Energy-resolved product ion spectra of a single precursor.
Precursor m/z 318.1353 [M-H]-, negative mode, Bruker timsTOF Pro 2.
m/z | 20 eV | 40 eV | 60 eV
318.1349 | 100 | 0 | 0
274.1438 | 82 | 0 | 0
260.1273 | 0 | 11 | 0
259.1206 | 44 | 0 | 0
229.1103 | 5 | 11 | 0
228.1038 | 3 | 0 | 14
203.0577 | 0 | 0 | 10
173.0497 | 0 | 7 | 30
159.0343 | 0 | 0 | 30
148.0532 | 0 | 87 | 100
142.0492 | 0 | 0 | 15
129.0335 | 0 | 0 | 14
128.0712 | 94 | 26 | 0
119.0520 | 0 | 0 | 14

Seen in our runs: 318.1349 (C17H20NO5-) tops the low-energy scan, 148.0532 (C9H8O2-) tops the high-energy scan.
fragments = 274.1438 C16H20NO3-, 259.1206 C15H17NO3-, 228.1038 C14H14NO2-, 203.0577 C11H9NO3-, 173.0497 C10H7NO2-, 159.0343 C9H5NO2-, 148.0532 C9H8O2-, 129.0335 C9H5O-
formula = C17H21NO5
smiles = COc1ccc2c(c1)CC(C(=O)N1CCCC(C(=O)O)C1)CO2
name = 1-(6-methoxy-3,4-dihydro-2H-1-benzopyran-3-carbonyl)piperidine-3-carboxylic acid
